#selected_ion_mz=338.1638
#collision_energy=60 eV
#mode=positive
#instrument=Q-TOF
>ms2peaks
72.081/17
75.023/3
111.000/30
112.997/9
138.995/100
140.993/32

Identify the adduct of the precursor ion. [M+H]+
Formula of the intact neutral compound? C17H24ClN3O2
Putative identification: 2-amino-1-[4-(2-chlorobenzoyl)-1,4-diazepan-1-yl]-3-methylbutan-1-one
Enter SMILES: CC(C)C(N)C(=O)N1CCCN(C(=O)c2ccccc2Cl)CC1
